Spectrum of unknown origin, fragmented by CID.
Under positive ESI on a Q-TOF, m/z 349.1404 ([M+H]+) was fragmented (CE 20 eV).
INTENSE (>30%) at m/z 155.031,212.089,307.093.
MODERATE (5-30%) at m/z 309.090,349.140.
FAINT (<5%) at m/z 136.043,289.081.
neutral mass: 348.1319
precursor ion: C15H23F2N2O3S+
fragments: 307.093 C12H17F2N2O3S+; 212.089 C11H12F2NO+; 155.031 C8H5F2O+
neutral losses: C3H6 (propene) to 307.093
formula: C15H22F2N2O3S
rdbe: 5
groups: amide; sulfonamide; benzene ring; aryl fluoride
smiles: Cc1cc(C(=O)NCCCN(C(C)C)S(C)(=O)=O)c(F)cc1F
name: 2,4-difluoro-5-methyl-N-{3-[N-(propan-2-yl)methanesulfonamido]propyl}benzamide
